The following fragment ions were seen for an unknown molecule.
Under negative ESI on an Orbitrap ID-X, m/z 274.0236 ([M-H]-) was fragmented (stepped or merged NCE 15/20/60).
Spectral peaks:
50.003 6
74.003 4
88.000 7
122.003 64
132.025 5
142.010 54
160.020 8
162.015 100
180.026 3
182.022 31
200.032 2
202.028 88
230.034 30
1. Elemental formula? C10H5F4N3O2
2. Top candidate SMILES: O=C(O)c1nnn(-c2cccc(F)c2)c1C(F)(F)F
